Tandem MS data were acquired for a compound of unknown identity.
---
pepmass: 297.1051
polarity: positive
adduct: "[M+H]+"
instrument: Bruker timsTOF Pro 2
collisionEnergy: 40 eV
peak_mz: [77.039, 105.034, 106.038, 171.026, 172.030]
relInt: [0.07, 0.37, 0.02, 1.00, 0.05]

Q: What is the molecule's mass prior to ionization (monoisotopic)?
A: 296.0972
Q: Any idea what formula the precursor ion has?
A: C14H15F2N2O3+
Q: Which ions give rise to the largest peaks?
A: 171.026 C8H5F2O2+
Q: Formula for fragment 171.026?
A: C8H5F2O2+
Q: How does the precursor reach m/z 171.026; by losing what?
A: C6H10N2O
Q: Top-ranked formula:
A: C14H14F2N2O3
Q: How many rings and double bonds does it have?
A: 8
Q: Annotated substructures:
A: alcohol; tertiary amine; nitrile; benzene ring; pyrrolidine
Q: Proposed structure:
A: FC1(F)Oc2cccc(CN3CCC(O)(CC#N)C3)c2O1
Q: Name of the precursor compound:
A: 2-{1-[(2,2-difluoro-1,3-dioxaindan-4-yl)methyl]-3-hydroxypyrrolidin-3-yl}acetonitrile
